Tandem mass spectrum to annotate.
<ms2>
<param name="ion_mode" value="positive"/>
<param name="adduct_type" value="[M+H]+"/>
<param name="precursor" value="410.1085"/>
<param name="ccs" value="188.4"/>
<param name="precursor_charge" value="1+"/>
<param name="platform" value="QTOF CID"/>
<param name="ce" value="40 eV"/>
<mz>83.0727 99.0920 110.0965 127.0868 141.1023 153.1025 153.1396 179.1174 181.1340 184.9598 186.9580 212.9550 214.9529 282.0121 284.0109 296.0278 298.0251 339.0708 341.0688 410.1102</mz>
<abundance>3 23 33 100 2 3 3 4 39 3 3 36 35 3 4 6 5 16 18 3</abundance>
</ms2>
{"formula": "C18H24BrN3O3", "groups": "amide, lactam, methoxy, tertiary amine, benzene ring, piperidine, aryl bromide", "smiles": "COc1ccc(Br)c(C(=O)NC2CCN(C3CCN(C)C3=O)CC2)c1"}
